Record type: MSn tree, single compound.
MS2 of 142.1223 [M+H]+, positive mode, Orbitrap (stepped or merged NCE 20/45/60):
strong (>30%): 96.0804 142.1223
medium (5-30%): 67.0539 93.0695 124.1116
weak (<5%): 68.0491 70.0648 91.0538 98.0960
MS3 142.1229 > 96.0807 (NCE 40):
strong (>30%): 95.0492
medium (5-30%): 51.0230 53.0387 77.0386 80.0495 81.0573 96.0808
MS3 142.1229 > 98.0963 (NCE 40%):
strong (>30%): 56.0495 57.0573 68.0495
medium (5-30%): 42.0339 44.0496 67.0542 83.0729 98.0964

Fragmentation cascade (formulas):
C8H16NO+ -(C2H6O)-> C6H10N+
C8H16NO+ -(C2H4O)-> C6H12N+
Elemental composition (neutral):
C8H15NO
Natural-product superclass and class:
Alkaloids > Ornithine alkaloids
Propose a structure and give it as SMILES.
CN1C2CCC1CC(O)C2
Compound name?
Tropine
Reported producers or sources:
Duboisia myoporoides, Datura inoxia and others
